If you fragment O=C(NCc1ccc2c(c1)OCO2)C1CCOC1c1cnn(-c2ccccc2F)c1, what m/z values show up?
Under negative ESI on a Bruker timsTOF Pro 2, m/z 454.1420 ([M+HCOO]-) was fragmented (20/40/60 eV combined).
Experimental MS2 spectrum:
strong (>30%): 231.094 [C13H12FN2O-] 408.136 [C22H19FN3O4-]
medium (5-30%): 130.067 181.077 [C12H9N2-] 211.089
weak (<5%): 142.065
Ion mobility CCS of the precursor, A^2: 200.3
